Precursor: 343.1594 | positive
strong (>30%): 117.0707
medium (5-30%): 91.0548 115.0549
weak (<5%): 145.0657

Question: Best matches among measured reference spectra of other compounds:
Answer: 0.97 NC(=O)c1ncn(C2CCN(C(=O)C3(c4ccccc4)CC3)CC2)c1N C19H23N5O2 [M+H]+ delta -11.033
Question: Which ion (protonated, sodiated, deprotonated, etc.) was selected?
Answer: [M+H]+
Question: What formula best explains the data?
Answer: C18H22N4OS
Question: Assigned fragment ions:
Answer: 117.0707 C9H9+, 115.0549 C9H7+, 91.0548 C7H7+
Question: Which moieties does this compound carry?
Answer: amide, benzene ring, piperidine
Question: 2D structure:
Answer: Cc1nsc(NC2CCCN(C(=O)C3(c4ccccc4)CC3)C2)n1
Question: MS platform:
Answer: Bruker timsTOF Pro 2
Question: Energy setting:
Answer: 40 eV
Question: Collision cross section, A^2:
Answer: 178.8
